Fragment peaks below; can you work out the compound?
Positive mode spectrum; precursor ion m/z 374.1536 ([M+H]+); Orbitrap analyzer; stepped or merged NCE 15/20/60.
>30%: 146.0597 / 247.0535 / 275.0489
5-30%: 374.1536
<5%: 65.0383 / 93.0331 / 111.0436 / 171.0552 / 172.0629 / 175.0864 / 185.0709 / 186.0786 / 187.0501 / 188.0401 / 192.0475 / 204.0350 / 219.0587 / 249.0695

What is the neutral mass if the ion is [M+H]+? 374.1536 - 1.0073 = 373.1463 Da.
Taking C19H23N3O3S from the 44 candidates at 5 ppm (+0.8 ppm error, RDBE 10).
Main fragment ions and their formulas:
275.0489 C13H11N2O3S+, loss of C6H13N
247.0535 C12H11N2O2S+, loss of C7H13NO
219.0587 C11H11N2OS+, loss of C8H13NO2
Proposed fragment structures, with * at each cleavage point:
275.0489 *C(=O)CSc1nccn(-c2ccccc2OC)c1=O
247.0535 *CSc1nccn(-c2ccccc2OC)c1=O
219.0587 *CSc1nccn(-c2ccccc2*)c1=O
All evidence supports C19H23N3O3S with the connectivity COc1ccccc1-n1ccnc(SCC(=O)NC2CCCCC2)c1=O.
